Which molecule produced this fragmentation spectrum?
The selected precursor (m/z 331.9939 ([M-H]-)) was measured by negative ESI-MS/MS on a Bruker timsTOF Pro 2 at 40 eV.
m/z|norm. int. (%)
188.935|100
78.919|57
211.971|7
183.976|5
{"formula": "C12H13BrFNO4", "smiles": "C(CN(C)C(=O)COc1ccc(Br)cc1F)C(=O)O"}
